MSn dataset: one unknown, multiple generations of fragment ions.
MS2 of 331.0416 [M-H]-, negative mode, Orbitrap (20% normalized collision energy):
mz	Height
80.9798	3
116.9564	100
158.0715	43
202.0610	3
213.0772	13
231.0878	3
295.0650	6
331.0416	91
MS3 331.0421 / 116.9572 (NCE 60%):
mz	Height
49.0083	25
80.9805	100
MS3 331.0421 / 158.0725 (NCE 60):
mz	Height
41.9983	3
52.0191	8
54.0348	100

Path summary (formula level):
C15H12ClN4OS-, minus C11H10N4O gives C4H2ClS-
C15H12ClN4OS-, minus C6H4ClNOS gives C9H8N3-
Formula	C15H13ClN4OS
Smiles	Cn1nc(-c2ccncc2)cc1CNC(=O)c1ccc(Cl)s1
